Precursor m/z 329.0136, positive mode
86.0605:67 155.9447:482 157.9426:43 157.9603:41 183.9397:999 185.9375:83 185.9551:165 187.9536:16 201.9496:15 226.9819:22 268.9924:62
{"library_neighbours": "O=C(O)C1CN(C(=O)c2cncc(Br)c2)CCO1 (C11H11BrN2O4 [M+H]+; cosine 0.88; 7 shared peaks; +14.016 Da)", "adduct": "[M+H]+", "formula": "C12H13BrN2O4", "fragments": "268.9924 C10H10BrN2O2+, 185.9551 C6H5BrNO+, 183.9397 C6H3BrNO+, 155.9447 C5H3BrN+, 86.0605 C4H8NO+", "neutral_losses": "C2H4O2 (acetic acid) to 268.9924", "smiles": "c1ncc(Br)cc1C(=O)N1CCOCC1CC(=O)O", "instrument": "Bruker timsTOF Pro 2", "collision_energy": "40 eV", "ccs": "165.9"}
